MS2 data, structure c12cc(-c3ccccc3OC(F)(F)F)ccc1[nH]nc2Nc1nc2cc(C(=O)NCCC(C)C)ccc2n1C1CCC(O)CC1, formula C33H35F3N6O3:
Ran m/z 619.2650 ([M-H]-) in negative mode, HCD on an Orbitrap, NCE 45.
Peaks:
abundant: 520.182 521.190 | less abundant: 84.990 493.183 619.262 | low abundance: 244.132 495.201
